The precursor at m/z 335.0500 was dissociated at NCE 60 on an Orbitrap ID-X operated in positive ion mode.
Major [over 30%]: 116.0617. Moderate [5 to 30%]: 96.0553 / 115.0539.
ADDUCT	[M+H]+
NEUTRAL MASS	334.0429
FORMULA	C14H15BrN4O
PRECURSOR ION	C14H16BrN4O+
FRAGMENTS	116.0617 C9H8+, 115.0539 C9H7+, 96.0553 C4H6N3+
GROUPS	amide, benzene ring, aryl bromide
SMILES	CC(NC(=O)C1(c2cccc(Br)c2)CC1)c1ncn[nH]1
